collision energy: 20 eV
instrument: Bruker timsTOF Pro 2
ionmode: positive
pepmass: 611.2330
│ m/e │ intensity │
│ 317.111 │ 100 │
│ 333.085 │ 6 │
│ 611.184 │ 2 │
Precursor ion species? [2M+Na]+. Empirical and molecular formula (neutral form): C14H18N2O5.
